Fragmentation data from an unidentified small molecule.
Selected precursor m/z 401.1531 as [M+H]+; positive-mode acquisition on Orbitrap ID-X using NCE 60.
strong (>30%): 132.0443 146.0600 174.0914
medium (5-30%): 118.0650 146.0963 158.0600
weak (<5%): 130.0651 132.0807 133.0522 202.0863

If [M+H]+ is correct, the neutral compound is 401.1531 - 1.0073 = 400.1458 Da.
75 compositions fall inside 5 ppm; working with C21H24N2O4S (+0.4 ppm; RDBE 11).
Subformula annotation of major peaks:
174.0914 C11H12NO+, loss of C10H13NO3S
158.0600 C10H8NO+, loss of C11H17NO3S
146.0963 C10H12N+, loss of C11H13NO4S
146.0600 C9H8NO+, loss of C12H17NO3S
132.0443 C8H6NO+, loss of C13H19NO3S
Bond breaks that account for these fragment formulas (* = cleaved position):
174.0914 *CCC1Cc2ccccc2NC1=O
158.0600 *CC1Cc2ccccc2NC1=O
146.0600 *C1Cc2ccccc2NC1=O
132.0443 *Cc1ccccc1NC(*)=O
These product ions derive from CC(C)c1cccc(S(=O)(=O)NC(=O)CCC2Cc3ccccc3NC2=O)c1, molecular formula C21H24N2O4S.
